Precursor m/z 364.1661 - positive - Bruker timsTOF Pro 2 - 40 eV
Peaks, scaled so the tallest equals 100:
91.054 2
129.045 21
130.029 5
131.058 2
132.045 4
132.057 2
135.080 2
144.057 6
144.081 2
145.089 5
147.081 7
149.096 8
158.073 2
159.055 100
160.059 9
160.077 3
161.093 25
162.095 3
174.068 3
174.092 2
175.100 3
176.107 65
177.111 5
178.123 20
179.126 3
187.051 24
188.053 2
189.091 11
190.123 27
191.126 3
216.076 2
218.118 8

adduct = [M+H]+
formula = C21H21N3O3
smiles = COc1cccc2c1CCN(C(=O)Cn1cnc3ccccc3c1=O)CC2
name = 3-[2-(6-methoxy-2,3,4,5-tetrahydro-1H-3-benzazepin-3-yl)-2-oxoethyl]-3,4-dihydroquinazolin-4-one
